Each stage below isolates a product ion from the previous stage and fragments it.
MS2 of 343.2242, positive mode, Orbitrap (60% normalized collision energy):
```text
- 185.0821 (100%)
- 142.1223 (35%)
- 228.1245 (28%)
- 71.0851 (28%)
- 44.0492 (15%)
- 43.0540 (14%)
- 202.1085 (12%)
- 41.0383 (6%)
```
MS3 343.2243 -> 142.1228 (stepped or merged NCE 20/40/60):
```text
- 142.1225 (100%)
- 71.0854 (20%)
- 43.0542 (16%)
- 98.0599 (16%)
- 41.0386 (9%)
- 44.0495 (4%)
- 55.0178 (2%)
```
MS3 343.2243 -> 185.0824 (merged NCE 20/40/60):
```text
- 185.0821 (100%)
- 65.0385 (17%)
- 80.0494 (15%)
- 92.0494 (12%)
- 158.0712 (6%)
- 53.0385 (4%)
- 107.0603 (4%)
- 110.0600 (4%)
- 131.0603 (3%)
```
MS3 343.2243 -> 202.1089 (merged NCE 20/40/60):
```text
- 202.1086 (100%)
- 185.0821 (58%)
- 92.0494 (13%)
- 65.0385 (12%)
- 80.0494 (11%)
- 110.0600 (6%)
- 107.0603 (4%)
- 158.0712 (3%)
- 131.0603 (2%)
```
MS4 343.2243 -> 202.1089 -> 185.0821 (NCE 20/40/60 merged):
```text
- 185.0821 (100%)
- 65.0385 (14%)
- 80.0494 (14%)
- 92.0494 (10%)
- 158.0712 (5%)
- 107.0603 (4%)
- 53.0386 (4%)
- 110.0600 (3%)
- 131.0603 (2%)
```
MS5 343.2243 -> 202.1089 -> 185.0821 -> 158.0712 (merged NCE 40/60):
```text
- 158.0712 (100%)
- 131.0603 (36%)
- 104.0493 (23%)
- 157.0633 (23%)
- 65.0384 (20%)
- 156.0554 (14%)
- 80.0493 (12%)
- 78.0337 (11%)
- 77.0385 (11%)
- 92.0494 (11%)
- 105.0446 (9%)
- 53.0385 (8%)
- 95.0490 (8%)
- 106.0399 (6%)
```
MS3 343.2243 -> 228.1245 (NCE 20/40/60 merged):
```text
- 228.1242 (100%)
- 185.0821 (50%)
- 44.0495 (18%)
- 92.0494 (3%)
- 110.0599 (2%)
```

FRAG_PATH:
C18H27N6O+ -(C10H11N5)-> C8H16NO+
C18H27N6O+ -(C8H18N2O)-> C10H9N4+
C18H27N6O+ -(C8H15NO)-> C10H12N5+ -(H3N)-> C10H9N4+ -(CHN)-> C9H8N3+
C18H27N6O+ -(C6H13NO)-> C12H14N5+
Adduct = [M+H]+
Formula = C18H26N6O
Smiles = CCC(CC)C(=O)NCCNc1ccc(Nc2cccc(C)n2)nn1
